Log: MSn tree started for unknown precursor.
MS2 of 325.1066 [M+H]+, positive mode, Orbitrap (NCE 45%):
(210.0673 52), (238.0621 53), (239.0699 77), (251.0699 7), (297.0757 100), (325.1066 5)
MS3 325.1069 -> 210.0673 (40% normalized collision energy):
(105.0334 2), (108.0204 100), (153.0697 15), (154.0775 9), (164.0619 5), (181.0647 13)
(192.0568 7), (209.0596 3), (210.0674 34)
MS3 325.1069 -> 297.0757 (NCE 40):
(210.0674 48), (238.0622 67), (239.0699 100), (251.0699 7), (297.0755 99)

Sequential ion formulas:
C19H17O5+ -(C5H7O3)-> C14H10O2+
C19H17O5+ -(C2H4)-> C17H13O5+
Best-fit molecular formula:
C19H16O5
What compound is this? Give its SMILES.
CCOC(=O)COc1ccc2c(=O)cc(-c3ccccc3)oc2c1
What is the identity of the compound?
Efloxate
